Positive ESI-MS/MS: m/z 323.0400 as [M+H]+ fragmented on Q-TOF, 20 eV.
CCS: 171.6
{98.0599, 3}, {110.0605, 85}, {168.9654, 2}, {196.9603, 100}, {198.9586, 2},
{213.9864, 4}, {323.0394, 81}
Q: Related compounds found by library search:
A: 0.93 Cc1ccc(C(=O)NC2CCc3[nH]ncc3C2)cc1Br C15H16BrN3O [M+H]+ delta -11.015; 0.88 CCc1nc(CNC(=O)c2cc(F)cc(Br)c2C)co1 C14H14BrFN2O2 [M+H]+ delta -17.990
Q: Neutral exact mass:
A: 322.0317
Q: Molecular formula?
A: C14H15BrN2O2
Q: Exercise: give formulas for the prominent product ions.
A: 213.9864 C8H9BrNO+; 196.9603 C8H6BrO+; 110.0605 C6H8NO+
Q: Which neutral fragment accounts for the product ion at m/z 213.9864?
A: C6H7NO
Q: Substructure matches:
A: amide; benzene ring; aryl bromide
Q: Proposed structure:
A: Cc1cc(Br)cc(C(=O)NCc2nc(C)c(C)o2)c1
Q: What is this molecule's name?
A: 3-bromo-N-[(4,5-dimethyl-1,3-oxazol-2-yl)methyl]-5-methylbenzamide
